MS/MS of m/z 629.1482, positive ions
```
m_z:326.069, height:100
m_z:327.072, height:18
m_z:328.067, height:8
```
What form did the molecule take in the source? [2M+Na]+. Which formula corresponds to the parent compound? C13H13N5O2S. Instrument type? Bruker timsTOF Pro 2. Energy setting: stepped 20/40/60 eV. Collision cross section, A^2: 237.7.
